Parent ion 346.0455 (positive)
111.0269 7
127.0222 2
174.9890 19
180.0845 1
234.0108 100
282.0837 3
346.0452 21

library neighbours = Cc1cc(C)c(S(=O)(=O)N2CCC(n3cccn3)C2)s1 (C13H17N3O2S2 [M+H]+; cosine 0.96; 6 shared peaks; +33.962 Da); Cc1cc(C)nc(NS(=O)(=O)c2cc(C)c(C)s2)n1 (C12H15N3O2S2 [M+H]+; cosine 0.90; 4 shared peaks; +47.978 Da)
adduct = [M+H]+
candidate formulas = C8H11ClF3N7OS (-1.2 ppm), C13H16ClN3O2S2 (+2.8 ppm), C15H14ClF2NO2S (-5.7 ppm), C9H16Cl2F3NO5 (+7.1 ppm); 116 CHNOPSFCl formulas within 10 ppm
formula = C13H16ClN3O2S2
fragments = 234.0108 C7H9ClN3O2S+, 174.9890 C6H7O2S2+, 111.0269 C6H7S+
smiles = Cc1cc(C)c(S(=O)(=O)N2CCC(n3cc(Cl)cn3)C2)s1
instrument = Bruker timsTOF Pro 2
collision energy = 20 eV
ccs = 173.7
